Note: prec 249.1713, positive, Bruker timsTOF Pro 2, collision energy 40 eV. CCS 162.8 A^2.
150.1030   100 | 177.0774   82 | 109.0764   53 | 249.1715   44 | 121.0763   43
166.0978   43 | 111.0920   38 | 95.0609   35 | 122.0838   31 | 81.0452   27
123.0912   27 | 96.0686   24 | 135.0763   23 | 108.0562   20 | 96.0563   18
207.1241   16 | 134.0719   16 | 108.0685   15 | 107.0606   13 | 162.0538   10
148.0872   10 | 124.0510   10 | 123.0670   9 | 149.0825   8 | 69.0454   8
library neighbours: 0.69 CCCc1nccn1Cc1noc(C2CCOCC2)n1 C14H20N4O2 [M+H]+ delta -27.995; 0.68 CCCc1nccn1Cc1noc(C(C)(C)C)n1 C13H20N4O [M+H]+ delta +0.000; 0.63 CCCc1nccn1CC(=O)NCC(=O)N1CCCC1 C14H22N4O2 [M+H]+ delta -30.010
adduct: [M+H]+
neutral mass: 248.1637
candidate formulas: C13H20N4O (+1.3 ppm), C13H28S2 (+3.1 ppm), C10H21FN4O2 (-3.3 ppm), C11H25N2O2P (-5.4 ppm), C12H24O5 (+6.6 ppm); 6 CHNOPSFCl formulas within 10 ppm
formula: C13H20N4O
precursor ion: C13H21N4O+
fragments: 177.0774 C8H9N4O+, 121.0763 C7H9N2+, 109.0764 C6H9N2+
rdbe: 6
smiles: CCCCc1nc(Cn2ccnc2C(C)C)no1
